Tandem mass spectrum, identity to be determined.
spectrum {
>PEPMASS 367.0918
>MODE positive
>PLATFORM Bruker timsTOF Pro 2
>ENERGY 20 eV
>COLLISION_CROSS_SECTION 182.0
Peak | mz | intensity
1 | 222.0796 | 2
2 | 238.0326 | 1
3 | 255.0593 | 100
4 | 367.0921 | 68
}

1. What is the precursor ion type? [M+H]+
2. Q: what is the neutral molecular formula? C20H15FN2O2S
3. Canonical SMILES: O=c1c2ccccc2c(-c2cccs2)nn1CCOc1ccccc1F
